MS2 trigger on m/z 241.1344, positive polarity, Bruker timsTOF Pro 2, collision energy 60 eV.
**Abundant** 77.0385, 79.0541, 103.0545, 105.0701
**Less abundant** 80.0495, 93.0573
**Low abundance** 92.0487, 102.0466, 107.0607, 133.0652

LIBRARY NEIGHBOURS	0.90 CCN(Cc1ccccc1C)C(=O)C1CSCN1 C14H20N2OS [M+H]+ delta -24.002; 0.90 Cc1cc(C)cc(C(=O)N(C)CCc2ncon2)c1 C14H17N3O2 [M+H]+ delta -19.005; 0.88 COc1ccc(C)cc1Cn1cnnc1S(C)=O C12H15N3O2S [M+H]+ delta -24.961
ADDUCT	[M+H]+
FORMULA	C15H16N2O
FRAGMENTS	105.0701 C8H9+, 103.0545 C8H7+, 77.0385 C6H5+
RDBE	9
GROUPS	amide; benzene ring; pyridine
NAME	3,5-dimethyl-N-[(pyridin-4-yl)methyl]benzamide
SMILES	Cc1cc(C)cc(C(=O)NCc2ccncc2)c1
